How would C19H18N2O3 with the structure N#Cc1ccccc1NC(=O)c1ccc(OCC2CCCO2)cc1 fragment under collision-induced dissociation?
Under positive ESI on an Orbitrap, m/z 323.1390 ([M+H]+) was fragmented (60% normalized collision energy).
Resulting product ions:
43.0177	36	C2H3O+
57.0696	12	C4H9+
67.0539	23	C5H7+
85.0644	22	C5H9O+
117.0443	6	C7H5N2+
121.0280	100	C7H5O2+
145.0393	21	C8H5N2O+
239.0813	9	C14H11N2O2+
